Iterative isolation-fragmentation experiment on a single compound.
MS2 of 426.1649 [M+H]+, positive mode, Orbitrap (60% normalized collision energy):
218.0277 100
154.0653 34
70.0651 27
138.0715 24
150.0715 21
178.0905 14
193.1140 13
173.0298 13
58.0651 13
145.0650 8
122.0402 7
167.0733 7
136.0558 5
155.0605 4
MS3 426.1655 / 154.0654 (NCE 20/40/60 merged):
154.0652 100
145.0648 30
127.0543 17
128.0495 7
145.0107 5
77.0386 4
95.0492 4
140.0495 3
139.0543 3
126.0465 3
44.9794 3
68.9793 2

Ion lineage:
C23H25FN3O2S+, minus C12H17FN2O2S gives C11H8N+
What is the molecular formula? C23H24FN3O2S. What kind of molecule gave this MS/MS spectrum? Benzenoids > Naphthalenes > Naphthalene sulfonic acids and derivatives. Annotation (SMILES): O=S1(=O)c2cccc3cccc(c23)N1CCCN1CCN(c2ccc(F)cc2)CC1. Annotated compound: Fananserin.
